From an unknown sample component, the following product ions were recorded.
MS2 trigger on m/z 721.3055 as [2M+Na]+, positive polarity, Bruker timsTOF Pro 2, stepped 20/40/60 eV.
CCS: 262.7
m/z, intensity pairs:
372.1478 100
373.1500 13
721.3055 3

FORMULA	C16H23N5O2S
SMILES	CCc1nc(S(=O)(=O)N(C)c2nc(C)cc(C)n2)cn1CC1CC1
